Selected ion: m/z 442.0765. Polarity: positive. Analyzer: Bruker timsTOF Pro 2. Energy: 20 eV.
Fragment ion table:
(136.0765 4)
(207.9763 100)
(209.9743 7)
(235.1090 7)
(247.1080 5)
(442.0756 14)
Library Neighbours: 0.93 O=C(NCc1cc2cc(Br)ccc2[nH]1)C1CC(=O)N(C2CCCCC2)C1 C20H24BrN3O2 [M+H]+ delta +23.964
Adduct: [M+H]+
Formula: C21H20BrN3O3
Fragments: 247.1080 C13H15N2O3+, 235.1090 C12H15N2O3+, 207.9763 C9H7BrN+
Name: N-[(5-bromo-1H-indol-2-yl)methyl]-1-(4-methoxyphenyl)-5-oxopyrrolidine-3-carboxamide
Smiles: COc1ccc(N2CC(C(=O)NCc3cc4cc(Br)ccc4[nH]3)CC2=O)cc1
